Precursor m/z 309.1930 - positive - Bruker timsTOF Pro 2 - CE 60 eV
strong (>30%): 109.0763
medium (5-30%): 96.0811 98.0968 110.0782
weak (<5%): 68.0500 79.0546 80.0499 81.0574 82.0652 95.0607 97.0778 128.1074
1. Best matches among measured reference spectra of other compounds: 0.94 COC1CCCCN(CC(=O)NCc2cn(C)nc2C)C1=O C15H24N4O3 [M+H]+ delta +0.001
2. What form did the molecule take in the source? [M+H]+
3. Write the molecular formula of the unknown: C15H24N4O3
4. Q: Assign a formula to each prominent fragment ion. 109.0763 C6H9N2+, 98.0968 C6H12N+, 97.0778 C5H9N2+, 96.0811 C6H10N+, 81.0574 C5H7N+, 68.0500 C4H6N+
5. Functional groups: amide; lactam; methoxy; pyrazole
6. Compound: N-[(1,3-dimethyl-1H-pyrazol-5-yl)methyl]-2-(3-methoxy-2-oxoazepan-1-yl)acetamide
7. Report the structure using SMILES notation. COC1CCCCN(CC(=O)NCc2cc(C)nn2C)C1=O
